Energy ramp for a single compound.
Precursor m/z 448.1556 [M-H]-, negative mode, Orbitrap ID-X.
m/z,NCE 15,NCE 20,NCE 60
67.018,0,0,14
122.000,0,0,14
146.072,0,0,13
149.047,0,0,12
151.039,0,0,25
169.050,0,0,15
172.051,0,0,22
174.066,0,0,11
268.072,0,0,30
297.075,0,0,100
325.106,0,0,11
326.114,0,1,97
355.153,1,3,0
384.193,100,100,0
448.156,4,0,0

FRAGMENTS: 384.193 C21H26N3O4-; 174.066 C9H8N3O-; 146.072 C8H8N3-
FORMULA: C21H27N3O6S
SMILES: CCOc1cc(C(=O)Nc2ccc3c(c2)N(C)S(=O)(=O)N3C)cc(OCC)c1OCC
